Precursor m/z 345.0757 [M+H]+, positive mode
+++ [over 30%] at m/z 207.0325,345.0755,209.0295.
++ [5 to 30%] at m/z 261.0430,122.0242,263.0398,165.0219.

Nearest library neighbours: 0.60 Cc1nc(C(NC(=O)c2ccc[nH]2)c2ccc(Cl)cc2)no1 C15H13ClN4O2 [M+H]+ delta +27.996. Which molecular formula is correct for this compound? C16H13ClN4O3. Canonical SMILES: Cc1nc(C(NC(=O)c2cncc(O)c2)c2ccc(Cl)cc2)no1. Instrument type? Bruker timsTOF Pro 2. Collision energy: 20 eV. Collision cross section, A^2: 192.9.
